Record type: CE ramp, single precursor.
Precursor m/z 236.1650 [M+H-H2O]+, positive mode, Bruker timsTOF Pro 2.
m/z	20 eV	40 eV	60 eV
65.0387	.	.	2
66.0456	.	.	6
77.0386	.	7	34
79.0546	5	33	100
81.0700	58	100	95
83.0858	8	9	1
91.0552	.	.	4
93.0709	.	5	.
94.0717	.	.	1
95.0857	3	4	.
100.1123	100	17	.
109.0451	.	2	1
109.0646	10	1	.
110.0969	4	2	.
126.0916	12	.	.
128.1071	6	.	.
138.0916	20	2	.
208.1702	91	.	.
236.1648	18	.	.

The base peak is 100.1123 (C6H14N+) when the collision energy is low and 79.0546 (C6H7+) when it is high.
- Write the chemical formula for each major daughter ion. 208.1702 C13H22NO+; 138.0916 C8H12NO+; 126.0916 C7H12NO+; 109.0646 C7H9O+; 100.1123 C6H14N+; 81.0700 C6H9+; 79.0546 C6H7+; 77.0386 C6H5+
- Which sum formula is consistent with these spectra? C14H23NO3
- Which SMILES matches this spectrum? CCC(CC)(CNC(=O)C1CC=CCC1)C(=O)O
